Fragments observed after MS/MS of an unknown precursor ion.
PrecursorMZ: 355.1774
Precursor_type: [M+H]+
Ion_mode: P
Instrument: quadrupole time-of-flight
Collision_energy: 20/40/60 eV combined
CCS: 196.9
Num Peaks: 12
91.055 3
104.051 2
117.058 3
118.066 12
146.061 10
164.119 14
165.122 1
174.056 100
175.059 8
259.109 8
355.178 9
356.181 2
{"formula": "C19H22N4O3", "smiles": "Cc1nn(C)cc1C1OCCC1NC(=O)c1ccc2c(c1)CCC(=O)N2"}
